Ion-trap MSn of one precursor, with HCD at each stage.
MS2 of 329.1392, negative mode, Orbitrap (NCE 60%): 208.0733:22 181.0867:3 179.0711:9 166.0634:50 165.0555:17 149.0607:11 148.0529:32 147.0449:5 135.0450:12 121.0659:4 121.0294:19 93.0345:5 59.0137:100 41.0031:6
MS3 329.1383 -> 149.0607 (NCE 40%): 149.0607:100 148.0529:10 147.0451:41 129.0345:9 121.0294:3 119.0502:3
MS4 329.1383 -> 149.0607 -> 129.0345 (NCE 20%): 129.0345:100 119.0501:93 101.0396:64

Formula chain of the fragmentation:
C19H21O5- -(C10H12O3)-> C9H9O2- -(H4O)-> C9H5O-
Adduct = [M-H]-
Formula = C19H22O5
Class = Methoxyphenols
Np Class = Shikimates and Phenylpropanoids > Diarylheptanoids > Linear diarylheptanoids
Smiles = COc1cc(CCCOC(=O)CCc2ccc(O)cc2)ccc1O
Name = 3-(4-hydroxy-3-methoxyphenyl)propyl 3-(4-hydroxyphenyl)propanoate
Reported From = Dendrobium plicatile
